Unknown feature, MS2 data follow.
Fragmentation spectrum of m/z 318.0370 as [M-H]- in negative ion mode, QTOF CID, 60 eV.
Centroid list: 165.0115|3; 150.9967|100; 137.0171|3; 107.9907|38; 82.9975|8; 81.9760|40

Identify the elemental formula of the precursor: C14H12N3O2S2-. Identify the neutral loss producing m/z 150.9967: C8H9NOS. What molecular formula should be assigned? C14H13N3O2S2. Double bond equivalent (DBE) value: 10. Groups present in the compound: amide, thiophene, pyrimidine. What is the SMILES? c1ccc(CCNC(=O)Cn2cnc3ccsc3c2=O)s1.
